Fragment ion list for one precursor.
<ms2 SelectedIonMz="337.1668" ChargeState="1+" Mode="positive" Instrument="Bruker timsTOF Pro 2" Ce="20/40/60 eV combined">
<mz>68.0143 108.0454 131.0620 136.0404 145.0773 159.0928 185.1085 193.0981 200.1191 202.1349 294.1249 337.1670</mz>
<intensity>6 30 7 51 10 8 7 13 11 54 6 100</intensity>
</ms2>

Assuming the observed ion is [M+H]+, M is 337.1668 - 1.0073 = 336.1595 Da.
Elemental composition C19H20N4O2 (+2.7 ppm, RDBE 12), picked from 43 formulas within 10 ppm.
Major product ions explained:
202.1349 C12H16N3+, loss of C7H5NO2
200.1191 C12H14N3+, loss of C7H7NO2
193.0981 C10H13N2O2+, loss of C9H8N2
185.1085 C12H13N2+, loss of C7H8N2O2
159.0928 C10H11N2+, loss of C9H10N2O2
145.0773 C9H9N2+, loss of C10H12N2O2
136.0404 C7H6NO2+, loss of C12H15N3
131.0620 C8H7N2+, loss of C11H14N2O2
108.0454 C6H6NO+, loss of C13H15N3O
Proposed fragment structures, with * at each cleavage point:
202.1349 *N1CCCN(c2ccccc2C#N)CC1
200.1191 *N1CCCN(c2ccccc2C#N)CC1
185.1085 *CCCN(CC*)c1ccccc1C#N
136.0404 *C(=O)c1conc1C1CC1
Spectrum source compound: N#Cc1ccccc1N1CCCN(C(=O)c2conc2C2CC2)CC1, C19H20N4O2.
